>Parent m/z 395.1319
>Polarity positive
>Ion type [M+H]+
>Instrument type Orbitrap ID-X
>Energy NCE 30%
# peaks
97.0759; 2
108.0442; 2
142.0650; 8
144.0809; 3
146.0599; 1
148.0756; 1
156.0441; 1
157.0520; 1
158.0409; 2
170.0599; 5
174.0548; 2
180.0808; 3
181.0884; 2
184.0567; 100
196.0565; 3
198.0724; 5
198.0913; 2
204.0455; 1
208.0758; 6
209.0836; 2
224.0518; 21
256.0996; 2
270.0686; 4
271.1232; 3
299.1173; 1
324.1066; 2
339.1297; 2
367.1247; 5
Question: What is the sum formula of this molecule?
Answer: C21H16F2N4O2
Question: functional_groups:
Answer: amide; benzene ring
Question: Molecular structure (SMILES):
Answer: Cc1c(C(=O)Nc2cccc3ccccc23)nnn1-c1ccc(OC(F)F)cc1
